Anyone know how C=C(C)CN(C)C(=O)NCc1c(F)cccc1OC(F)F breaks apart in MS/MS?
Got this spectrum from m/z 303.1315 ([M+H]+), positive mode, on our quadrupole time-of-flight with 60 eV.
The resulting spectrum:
MODERATE (5 to 30%) | 70.065, 71.073, 77.039, 86.097, 101.021, 107.030
INTENSE (over 30%) | 125.041, 127.036
